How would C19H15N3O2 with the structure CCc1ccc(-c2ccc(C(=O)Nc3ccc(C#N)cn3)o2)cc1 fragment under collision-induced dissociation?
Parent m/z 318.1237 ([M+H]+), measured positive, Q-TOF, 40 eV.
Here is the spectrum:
Tall:
143.086 [C11H11+]; 199.076 [C13H11O2+]
Medium:
128.063 [C10H8+]
Short:
103.030 [C6H3N2+]; 117.071 [C9H9+]; 144.057; 145.065 [C10H9O+]; 146.036 [C7H4N3O+]
